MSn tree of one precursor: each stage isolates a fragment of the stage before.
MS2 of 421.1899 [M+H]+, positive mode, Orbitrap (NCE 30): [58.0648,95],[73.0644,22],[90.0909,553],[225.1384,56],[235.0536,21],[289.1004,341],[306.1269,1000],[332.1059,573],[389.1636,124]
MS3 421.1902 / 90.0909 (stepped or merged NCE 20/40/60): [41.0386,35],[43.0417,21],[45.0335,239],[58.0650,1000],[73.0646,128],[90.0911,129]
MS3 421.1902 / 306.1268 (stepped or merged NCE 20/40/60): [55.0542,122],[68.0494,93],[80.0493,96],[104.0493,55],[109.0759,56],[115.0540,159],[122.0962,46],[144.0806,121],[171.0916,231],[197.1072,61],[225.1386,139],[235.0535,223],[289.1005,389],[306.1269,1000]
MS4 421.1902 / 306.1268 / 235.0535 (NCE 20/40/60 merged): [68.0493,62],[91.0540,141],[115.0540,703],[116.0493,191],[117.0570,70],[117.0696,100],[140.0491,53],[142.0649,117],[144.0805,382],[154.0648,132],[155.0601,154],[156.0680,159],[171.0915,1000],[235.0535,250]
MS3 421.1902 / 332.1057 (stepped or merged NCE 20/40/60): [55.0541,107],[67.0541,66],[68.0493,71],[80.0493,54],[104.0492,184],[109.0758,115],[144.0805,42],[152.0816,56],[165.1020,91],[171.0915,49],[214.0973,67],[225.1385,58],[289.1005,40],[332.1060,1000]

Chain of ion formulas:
C20H29N4O4S+, minus C16H17N3O3S gives C4H12NO+
C20H29N4O4S+, minus C5H9NO2 gives C15H20N3O2S+, minus C4H9N gives C11H11N2O2S+
C20H29N4O4S+, minus C4H11NO gives C16H18N3O3S+
Question: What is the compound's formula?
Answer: C20H28N4O4S
Question: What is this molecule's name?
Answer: 1-(3-METHOXYPROPYL)-3-[1-(4-METHYL-1,1-DIOXIDO-5-PHENYL-3-ISOTHIAZOLYL)-4-PIPERIDINYL]UREA
Question: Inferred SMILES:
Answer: COCCCNC(=O)NC1CCN(C2=NS(=O)(=O)C(c3ccccc3)=C2C)CC1
